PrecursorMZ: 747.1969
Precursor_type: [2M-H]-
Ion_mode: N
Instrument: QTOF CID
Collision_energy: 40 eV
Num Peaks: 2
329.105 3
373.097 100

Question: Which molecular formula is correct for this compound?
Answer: C19H19ClN2O4
Question: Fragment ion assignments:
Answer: 373.097 C19H18ClN2O4-
